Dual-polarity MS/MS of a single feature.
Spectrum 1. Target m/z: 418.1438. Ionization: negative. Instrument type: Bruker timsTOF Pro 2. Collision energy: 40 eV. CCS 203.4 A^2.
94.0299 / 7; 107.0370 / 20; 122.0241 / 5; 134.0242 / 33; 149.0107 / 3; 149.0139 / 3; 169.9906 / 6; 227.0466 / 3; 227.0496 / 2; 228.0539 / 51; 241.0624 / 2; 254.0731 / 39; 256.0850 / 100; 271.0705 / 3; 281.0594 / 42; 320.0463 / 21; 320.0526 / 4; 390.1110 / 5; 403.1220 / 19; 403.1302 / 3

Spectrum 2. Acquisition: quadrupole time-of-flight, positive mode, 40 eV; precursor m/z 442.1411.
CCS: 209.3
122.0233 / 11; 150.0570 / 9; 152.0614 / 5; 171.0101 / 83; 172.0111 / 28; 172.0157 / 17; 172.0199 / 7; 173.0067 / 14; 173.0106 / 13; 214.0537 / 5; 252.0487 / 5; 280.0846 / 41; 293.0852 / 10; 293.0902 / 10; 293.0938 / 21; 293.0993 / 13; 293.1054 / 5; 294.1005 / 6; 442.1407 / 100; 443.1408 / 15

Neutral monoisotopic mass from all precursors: 419.1511 from 418.1438 as [M-H]-, 419.1519 from 442.1411 as [M+Na]+.
{"formula": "C20H25N3O5S", "fragments": "from the [M+Na]+ precursor, 293.0902 C15H14N2NaO3+, 214.0537 C9H12NO3S+, 171.0101 C7H7O3S+, 150.0570 C5H12NO2S+, 122.0233 C6H4NO2+", "name": "2-ethoxy-N-[4-methoxy-3-(piperidine-1-sulfonyl)phenyl]pyridine-3-carboxamide", "smiles": "CCOc1ncccc1C(=O)Nc1ccc(OC)c(S(=O)(=O)N2CCCCC2)c1"}
